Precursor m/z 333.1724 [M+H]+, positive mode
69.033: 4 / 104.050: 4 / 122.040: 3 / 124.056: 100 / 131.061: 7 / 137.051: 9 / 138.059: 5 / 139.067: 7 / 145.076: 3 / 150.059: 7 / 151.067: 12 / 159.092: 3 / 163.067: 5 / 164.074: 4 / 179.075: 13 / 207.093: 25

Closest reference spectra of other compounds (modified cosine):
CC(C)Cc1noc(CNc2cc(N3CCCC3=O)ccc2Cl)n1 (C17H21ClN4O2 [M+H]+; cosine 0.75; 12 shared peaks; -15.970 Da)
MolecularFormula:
C17H21FN4O2
What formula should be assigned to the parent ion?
C17H22FN4O2+
Which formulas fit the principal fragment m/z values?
207.093 C11H12FN2O+; 179.075 C8H8FN4+; 124.056 C7H7FN+
What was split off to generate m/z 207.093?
C6H10N2O
Resolved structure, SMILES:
CC(C)(C)c1noc(CNc2cc(N3CCCC3=O)ccc2F)n1
Which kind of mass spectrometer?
Bruker timsTOF Pro 2
Collision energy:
60 eV
Collision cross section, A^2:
171.7
